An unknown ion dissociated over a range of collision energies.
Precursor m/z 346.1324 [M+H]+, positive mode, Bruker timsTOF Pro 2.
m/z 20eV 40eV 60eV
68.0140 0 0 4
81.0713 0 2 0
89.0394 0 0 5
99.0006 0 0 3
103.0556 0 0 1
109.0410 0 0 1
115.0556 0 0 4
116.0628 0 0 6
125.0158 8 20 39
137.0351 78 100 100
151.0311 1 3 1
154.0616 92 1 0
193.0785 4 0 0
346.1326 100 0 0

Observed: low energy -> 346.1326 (C18H21ClN3O2+) base peak; high energy -> 137.0351 (C6H5N2O2+) base peak.
1. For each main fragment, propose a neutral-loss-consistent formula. 154.0616 C6H8N3O2+; 137.0351 C6H5N2O2+; 125.0158 C7H6Cl+
2. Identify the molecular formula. C18H20ClN3O2
3. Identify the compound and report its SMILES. O=C(NC1CCCC(c2cccc(Cl)c2)C1)c1cc2n(n1)CCO2
4. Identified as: N-[3-(3-chlorophenyl)cyclohexyl]-2H,3H-pyrazolo[3,2-b][1,3]oxazole-6-carboxamide
